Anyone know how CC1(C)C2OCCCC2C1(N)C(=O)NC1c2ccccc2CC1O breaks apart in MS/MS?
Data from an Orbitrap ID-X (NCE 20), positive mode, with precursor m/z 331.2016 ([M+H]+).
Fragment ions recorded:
Product m/z	int
70.0652	4
112.0758	5
133.0650	68
139.1120	2
150.0915	44
154.1228	47
181.1339	21
182.1179	100
199.1444	6
295.1811	2
296.1652	8
313.1917	27
314.1757	7
331.2021	18
